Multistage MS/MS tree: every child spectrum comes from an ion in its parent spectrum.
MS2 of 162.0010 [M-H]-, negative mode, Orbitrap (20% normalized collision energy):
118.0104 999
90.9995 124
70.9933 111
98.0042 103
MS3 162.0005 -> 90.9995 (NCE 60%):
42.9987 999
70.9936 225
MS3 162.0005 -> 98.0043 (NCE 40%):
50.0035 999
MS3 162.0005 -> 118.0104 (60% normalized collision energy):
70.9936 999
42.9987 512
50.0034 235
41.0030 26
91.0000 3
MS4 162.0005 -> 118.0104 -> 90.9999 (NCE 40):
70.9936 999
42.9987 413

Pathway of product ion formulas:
C5H2F2NO3- -(CHFO2)-> C4HFNO-
C5H2F2NO3- -(CO2)-> C4H2F2NO- -(CHN)-> C3HF2O-
Candidate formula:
C5H3F2NO3
Which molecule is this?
4-(difluoromethyl)-1,3-oxazole-5-carboxylic acid
Tentative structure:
O=C(O)c1ocnc1C(F)F
